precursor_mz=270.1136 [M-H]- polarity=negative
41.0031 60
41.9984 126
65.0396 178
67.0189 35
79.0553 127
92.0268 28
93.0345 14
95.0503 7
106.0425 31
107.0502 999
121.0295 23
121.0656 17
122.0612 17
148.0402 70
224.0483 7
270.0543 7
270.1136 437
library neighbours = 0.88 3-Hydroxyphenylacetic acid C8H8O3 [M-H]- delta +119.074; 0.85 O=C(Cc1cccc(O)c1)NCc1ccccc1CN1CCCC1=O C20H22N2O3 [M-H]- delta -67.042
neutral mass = 271.1208
formula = C16H17NO3
fragments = 107.0502 C7H7O-; 79.0553 C6H7-; 65.0396 C5H5-
diagnostic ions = 41.9984 = cyanate
smiles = COc1cccc(CNC(=O)Cc2cccc(O)c2)c1
instrument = Orbitrap ID-X, MSn scans merged into one pseudo-MS2
collision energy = NCE 20/30/40/60 merged
